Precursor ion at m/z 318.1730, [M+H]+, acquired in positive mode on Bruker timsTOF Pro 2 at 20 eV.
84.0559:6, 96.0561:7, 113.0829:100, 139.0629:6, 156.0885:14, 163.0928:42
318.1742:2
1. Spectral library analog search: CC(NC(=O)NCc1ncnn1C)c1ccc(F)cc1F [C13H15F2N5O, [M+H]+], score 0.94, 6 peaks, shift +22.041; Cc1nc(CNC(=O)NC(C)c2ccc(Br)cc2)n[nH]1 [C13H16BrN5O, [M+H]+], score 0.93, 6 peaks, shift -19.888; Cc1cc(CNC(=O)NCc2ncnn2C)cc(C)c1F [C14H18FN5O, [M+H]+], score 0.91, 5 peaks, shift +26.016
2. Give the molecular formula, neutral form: C16H20FN5O
3. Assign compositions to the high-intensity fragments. 163.0928 C11H12F+; 156.0885 C5H10N5O+; 139.0629 C5H7N4O+; 113.0829 C4H9N4+; 96.0561 C4H6N3+
4. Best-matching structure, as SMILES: CC1CCc2c(F)cccc2C1NC(=O)NCc1ncnn1C
5. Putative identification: 1-(5-fluoro-2-methyl-1,2,3,4-tetrahydronaphthalen-1-yl)-3-[(1-methyl-1H-1,2,4-triazol-5-yl)methyl]urea
